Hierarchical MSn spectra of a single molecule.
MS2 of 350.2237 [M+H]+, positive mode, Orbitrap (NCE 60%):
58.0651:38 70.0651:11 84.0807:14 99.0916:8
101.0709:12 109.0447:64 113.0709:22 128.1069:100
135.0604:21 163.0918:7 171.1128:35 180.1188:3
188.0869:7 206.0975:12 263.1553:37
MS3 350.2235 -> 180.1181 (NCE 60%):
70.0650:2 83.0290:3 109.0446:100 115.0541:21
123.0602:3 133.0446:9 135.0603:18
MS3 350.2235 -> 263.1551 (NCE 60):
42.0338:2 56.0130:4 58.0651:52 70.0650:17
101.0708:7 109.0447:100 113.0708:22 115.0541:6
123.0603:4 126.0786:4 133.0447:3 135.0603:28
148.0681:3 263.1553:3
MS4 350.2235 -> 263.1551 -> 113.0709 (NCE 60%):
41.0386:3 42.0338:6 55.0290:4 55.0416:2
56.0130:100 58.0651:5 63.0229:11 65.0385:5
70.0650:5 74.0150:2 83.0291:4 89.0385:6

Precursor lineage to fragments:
C19H29FN3O2+ -(C8H14N2O2)-> C11H15FN+
C19H29FN3O2+ -(C4H9NO)-> C15H20FN2O+ -(C10H11F)-> C5H9N2O+
Deduce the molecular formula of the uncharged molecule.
C19H28FN3O2
Inferred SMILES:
C1(Cc2ccc(F)cc2)CCCN1C(=O)NC(C)CN1CCOCC1
